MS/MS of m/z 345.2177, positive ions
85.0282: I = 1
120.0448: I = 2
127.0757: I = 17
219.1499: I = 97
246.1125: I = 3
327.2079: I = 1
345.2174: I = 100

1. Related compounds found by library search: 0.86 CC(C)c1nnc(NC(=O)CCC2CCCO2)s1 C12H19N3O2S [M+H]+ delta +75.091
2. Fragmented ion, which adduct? [M+H]+
3. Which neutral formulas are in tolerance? C20H28N2O3 (+1.3 ppm), C13H25FN8O2 (+5.7 ppm), C16H24N8O (+9.1 ppm), C15H26F2N6O (-9.3 ppm), C17H29F5O (-10.0 ppm); 27 CHNOPSFCl formulas within 10 ppm
4. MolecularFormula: C20H28N2O3
5. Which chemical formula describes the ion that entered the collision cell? C20H29N2O3+
6. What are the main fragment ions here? 219.1499 C13H19N2O+, 127.0757 C7H11O2+
7. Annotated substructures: amide, benzene ring
8. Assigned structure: O=C(CCC1CCCO1)Nc1ccc(C(=O)N2CCCCCC2)cc1
9. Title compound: N-[4-(azepane-1-carbonyl)phenyl]-3-(oxolan-2-yl)propanamide
10. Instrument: Bruker timsTOF Pro 2
11. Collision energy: 20 eV
12. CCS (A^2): 193.1
